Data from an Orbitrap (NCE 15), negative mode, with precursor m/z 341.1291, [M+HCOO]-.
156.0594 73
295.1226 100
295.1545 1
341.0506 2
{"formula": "C13H20N4O2S", "fragments": "295.1226 C13H19N4O2S-, 156.0594 C6H10N3S-", "groups": "alcohol; urea", "smiles": "CC(C)(C)c1nsc(NC(=O)NC2C=CC(CO)C2)n1", "name": "3-(3-tert-butyl-1,2,4-thiadiazol-5-yl)-1-[(1S,4R)-4-(hydroxymethyl)cyclopent-2-en-1-yl]urea"}
